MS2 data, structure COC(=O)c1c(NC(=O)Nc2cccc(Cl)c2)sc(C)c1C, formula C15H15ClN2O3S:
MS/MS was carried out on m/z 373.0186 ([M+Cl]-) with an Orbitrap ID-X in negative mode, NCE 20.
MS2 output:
over 30%: m/z 184.0427
5 to 30%: m/z 152.0167 337.0409 [C15H14ClN2O3S-]
